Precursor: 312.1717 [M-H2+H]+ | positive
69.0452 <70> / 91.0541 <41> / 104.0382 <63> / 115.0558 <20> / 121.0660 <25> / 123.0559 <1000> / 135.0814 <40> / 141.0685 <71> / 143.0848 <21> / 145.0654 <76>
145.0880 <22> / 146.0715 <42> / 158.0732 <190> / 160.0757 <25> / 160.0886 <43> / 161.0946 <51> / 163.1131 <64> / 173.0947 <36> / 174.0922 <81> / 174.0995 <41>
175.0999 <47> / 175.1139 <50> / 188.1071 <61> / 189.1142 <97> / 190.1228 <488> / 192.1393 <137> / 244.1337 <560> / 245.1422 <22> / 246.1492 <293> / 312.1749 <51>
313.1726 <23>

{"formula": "C18H23N3O2", "fragments": "244.1337 C15H18NO2+; 190.1228 C12H16NO+; 123.0559 C6H7N2O+", "smiles": "COc1ccc2c(c1)C(C)CN(C(=O)CCn1cccn1)CC2", "instrument": "Bruker timsTOF Pro 2", "collision_energy": "20/40/60 eV combined", "ccs": "205.0"}
